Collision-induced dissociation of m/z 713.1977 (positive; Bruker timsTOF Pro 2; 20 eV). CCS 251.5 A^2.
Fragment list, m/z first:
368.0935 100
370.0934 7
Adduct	[2M+Na]+
Neutral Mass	345.1035
Formula	C18H19NO4S
Fragments	368.0935 C18H19NNaO4S+
